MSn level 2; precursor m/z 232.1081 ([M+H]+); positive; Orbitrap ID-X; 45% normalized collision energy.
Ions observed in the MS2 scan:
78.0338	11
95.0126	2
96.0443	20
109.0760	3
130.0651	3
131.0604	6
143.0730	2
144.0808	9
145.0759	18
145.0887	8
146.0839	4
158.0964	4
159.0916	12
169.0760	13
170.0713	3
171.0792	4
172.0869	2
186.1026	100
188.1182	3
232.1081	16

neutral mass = 231.1008
fragments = 186.1026 C11H12N3+, 169.0760 C11H9N2+, 78.0338 C5H4N+
neutral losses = CH2O2 (formic acid (or H2O + CO)) to 186.1026
formula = C12H13N3O2
rdbe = 8
smiles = Cc1c(CC(=O)O)c(C)nn1-c1ccccn1
